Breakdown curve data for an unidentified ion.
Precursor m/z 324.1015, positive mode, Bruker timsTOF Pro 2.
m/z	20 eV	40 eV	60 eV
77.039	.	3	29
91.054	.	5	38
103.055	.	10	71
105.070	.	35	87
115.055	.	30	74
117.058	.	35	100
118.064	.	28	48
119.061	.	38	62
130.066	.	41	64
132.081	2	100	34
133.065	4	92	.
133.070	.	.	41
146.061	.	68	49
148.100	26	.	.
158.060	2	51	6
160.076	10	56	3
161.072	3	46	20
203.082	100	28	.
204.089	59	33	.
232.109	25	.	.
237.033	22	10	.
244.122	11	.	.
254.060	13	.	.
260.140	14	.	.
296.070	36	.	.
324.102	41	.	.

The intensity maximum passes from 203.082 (C11H11N2O2+) at low energy to 117.058 (C8H7N+) at high energy.
So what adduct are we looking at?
[M+H]+
Main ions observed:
296.070 C12H14N3O4S+; 254.060 C10H12N3O3S+; 237.033 C10H9N2O3S+; 204.089 C11H12N2O2+; 203.082 C11H11N2O2+; 161.072 C9H9N2O+; 160.076 C10H10NO+; 158.060 C10H8NO+
Which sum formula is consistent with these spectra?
C14H17N3O4S
Identify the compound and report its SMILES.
O=C1CC(c2ccc(NS(=O)(=O)N3CCC3)cc2)CC(=O)N1
